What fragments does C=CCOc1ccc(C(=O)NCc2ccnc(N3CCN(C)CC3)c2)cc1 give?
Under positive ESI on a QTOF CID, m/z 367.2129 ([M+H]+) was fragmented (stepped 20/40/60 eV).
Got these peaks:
mass               relative abundance Annotation
--------------------------------------------------------
107.061            41                 C6H7N2+
120.069            88                 C7H8N2+
121.029            158                C7H5O2+
131.061            49                 C8H7N2+
132.068            42                 C8H8N2+
134.084            60                 C8H10N2+
148.087            596                C8H10N3+
149.095            358
174.103            88                 C10H12N3+
197.108            44                 C13H13N2+
256.109            196                C14H14N3O2+
268.109            188                C15H14N3O2+
269.116            470                C15H15N3O2+
295.133            45                 C17H17N3O2+
310.156            392                C18H20N3O2+
367.214            1000               C21H27N4O2+
Collision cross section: 201.7
